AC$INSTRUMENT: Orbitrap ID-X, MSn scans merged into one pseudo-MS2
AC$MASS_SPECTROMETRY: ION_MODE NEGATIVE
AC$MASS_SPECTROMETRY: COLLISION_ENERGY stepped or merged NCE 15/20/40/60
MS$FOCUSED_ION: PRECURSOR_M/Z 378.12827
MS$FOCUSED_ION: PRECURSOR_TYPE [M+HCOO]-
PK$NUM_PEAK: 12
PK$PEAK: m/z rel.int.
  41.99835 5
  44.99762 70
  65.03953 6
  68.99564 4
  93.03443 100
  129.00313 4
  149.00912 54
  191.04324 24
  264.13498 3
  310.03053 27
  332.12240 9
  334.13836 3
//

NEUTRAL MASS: 333.1300
FORMULA: C14H18F3N3O3
FRAGMENTS: 332.12240 C14H17F3N3O3-, 191.04324 C7H6F3N2O-, 93.03443 C6H5O-, 65.03953 C5H5-, 41.99835 CNO-
SMILES: n1(C(C)C(=O)NCC2CCOCC2)nc(C(F)(F)F)ccc1=O
